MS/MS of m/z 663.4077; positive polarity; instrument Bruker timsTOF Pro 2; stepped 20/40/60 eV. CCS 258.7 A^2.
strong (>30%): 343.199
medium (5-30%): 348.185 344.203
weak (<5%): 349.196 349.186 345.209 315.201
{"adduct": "[2M+Na]+", "formula": "C18H28N2O3", "precursor_ion": "C36H56N4NaO6+"}
